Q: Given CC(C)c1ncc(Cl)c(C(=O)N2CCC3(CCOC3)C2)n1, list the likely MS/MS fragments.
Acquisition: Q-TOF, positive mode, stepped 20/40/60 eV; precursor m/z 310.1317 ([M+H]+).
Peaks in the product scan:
**high, > 30 %** 112.9905, 155.0376, 310.1317
**mid, 5–30 %** 85.9792, 212.0586
**low, ≤ 5 %** 77.0389, 81.0700, 91.0542, 93.0700
CCS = 171.5
